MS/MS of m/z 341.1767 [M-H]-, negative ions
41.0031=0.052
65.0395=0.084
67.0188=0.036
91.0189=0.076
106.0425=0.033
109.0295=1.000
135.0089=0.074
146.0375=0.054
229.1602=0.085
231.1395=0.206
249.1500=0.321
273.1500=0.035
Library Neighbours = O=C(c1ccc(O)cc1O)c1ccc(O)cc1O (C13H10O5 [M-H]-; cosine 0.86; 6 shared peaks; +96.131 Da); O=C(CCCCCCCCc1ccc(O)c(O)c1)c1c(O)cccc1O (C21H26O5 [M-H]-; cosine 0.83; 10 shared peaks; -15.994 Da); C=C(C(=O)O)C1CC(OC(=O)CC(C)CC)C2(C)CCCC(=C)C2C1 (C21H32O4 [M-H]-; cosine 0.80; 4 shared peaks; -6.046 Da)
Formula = C21H26O4
Np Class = Polyketides > Aromatic polyketides > Catechols with side chains
Name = Malabaricone B
Smiles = O=C(CCCCCCCCc1ccc(O)cc1)c1c(O)cccc1O
Main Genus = Myristica
Instrument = Orbitrap ID-X
Collision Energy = NCE 60%
